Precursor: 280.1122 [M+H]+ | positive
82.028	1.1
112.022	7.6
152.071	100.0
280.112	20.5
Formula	C13H17N3O2S
Fragments	152.071 C8H10NO2+, 112.022 C5H6NS+
Groups	amide; thiazole
Smiles	n1c(C)csc1CNC(=O)c1c(C)noc1C(C)C
Instrument	Bruker timsTOF Pro 2
Collision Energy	20 eV
Ccs	167.3
